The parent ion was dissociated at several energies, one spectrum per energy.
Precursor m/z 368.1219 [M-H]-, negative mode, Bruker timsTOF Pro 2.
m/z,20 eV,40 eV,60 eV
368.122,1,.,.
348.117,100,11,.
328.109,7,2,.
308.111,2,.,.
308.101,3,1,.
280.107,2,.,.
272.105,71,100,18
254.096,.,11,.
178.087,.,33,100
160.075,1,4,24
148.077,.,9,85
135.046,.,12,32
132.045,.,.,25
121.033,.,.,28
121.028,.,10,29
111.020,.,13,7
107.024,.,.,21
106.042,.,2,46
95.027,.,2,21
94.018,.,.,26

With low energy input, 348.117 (C17H16F2N3O3-) is the prominent product ion; with high energy input, 178.087 (C10H12NO2-) is.
{"fragments": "348.117 C17H16F2N3O3-, 272.105 C14H14N3O3-, 178.087 C10H12NO2-, 148.077 C9H10NO-, 132.045 C8H6NO-, 107.024 C5H3N2O-", "formula": "C17H18F3N3O3", "smiles": "O=C(c1cnn(CCC(F)(F)F)c1)N1CCOC(c2cccc(O)c2)C1"}
